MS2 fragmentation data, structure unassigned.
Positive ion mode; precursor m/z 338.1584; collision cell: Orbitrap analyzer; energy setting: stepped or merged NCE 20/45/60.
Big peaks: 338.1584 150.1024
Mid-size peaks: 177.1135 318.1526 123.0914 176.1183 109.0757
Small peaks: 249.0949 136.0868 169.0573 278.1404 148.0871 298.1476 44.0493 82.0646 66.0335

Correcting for [M+H]+, the parent compound comes out at 338.1584 - 1.0073 = 337.1511 Da.
Formula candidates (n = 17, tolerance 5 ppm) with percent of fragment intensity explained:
C16H18F3N5 -0.9 ppm, 94%
C13H19F4N5O -4.3 ppm, 93%
C11H21F2N7OS +4.4 ppm, 75%
Fragment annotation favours C16H18F3N5, with a -0.9 ppm error and RDBE of 9.
MS2 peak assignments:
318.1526 C16H18F2N5+, loss of hydrogen fluoride (FH)
278.1404 C16H16N5+, loss of F3H3
177.1135 C9H13N4+, loss of C7H6F3N
176.1183 C10H14N3+, loss of C6H5F3N2
169.0573 C8H7F2N2+, loss of C8H12FN3
150.1024 C8H12N3+, loss of C8H7F3N2
136.0868 C7H10N3+, loss of C9H9F3N2
109.0757 C6H9N2+, loss of C10H10F3N3
Cleavage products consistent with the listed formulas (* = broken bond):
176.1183 *CCN(CC*)c1ncnc(C)c1C
109.0757 *c1ncnc(C)c1C
Spectrum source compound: Cc1ncnc(N2CCN(c3ccc(C(F)(F)F)nc3)CC2)c1C, C16H18F3N5.
